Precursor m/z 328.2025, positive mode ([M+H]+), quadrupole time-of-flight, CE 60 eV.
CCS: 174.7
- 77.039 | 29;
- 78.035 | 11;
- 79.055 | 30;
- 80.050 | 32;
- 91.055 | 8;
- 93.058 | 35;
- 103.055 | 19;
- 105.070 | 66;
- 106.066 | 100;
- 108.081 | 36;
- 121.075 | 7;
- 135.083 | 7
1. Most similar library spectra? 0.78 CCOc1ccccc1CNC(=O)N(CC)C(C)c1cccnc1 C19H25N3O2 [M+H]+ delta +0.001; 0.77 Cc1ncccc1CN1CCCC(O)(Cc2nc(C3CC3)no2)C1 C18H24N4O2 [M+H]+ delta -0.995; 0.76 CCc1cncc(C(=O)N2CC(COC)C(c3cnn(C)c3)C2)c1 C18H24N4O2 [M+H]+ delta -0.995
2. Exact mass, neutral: 327.1947
3. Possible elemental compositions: C19H25N3O2 (+1.7 ppm), C16H29ClF3N (+3.5 ppm), C18H30ClNO2 (-3.9 ppm); 27 CHNOPSFCl formulas within 10 ppm
4. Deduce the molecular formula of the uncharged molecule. C19H25N3O2
5. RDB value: 9
6. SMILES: CCN(C(=O)NCc1ccc(C)cc1OC)C(C)c1cccnc1
